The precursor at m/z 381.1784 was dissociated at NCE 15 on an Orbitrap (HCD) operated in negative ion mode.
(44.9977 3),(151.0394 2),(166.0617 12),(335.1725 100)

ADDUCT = [M+HCOO]-
CANDIDATE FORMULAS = C16H24N4O4 (+1.3 ppm), C14H26F2N4OS (+2.0 ppm), C13H25FN4O5 (-2.1 ppm), C11H25ClN8O2 (+3.9 ppm), C15H29ClN2O4 (-4.1 ppm); 14 CHNOPSFCl formulas within 5 ppm
FORMULA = C16H24N4O4
SMILES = C1(NC(=O)Nc2cnc(OC)c(C(N)=O)c2)CC(C)(C)OC1(C)C
